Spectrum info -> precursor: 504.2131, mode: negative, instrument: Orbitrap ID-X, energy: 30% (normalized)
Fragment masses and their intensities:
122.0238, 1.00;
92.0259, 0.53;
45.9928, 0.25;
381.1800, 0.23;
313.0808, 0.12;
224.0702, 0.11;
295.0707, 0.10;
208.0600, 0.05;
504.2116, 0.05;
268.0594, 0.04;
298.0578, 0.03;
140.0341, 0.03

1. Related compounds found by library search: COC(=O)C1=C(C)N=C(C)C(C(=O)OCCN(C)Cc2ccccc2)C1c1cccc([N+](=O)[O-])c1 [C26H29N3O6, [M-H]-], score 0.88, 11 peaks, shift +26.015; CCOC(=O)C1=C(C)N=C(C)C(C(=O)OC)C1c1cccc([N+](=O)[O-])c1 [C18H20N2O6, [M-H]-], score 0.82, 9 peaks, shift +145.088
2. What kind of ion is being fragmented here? [M-H]-
3. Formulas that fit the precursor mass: C29H32FN3O2S (+0.9 ppm), C28H31N3O6 (-1.8 ppm), C16H37ClN7O7P (+4.6 ppm); 127 CHNOPSFCl formulas within 5 ppm
4. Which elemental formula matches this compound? C28H31N3O6
5. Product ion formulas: 381.1800 C22H25N2O4-, 313.0808 C16H13N2O5-, 298.0578 C15H10N2O5-, 295.0707 C16H11N2O4-, 224.0702 C14H10NO2-, 208.0600 C10H10NO4-, 122.0238 C6H4NO2-, 45.9928 NO2-
6. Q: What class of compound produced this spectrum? Benzylpiperidines
7. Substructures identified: ester, methoxy, tertiary amine, nitro, benzene ring, piperidine
8. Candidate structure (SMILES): COC(=O)C1=C(C)NC(C)=C(C(=O)OC2CCCN(Cc3ccccc3)C2)C1c1cccc([N+](=O)[O-])c1
9. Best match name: Benidipine
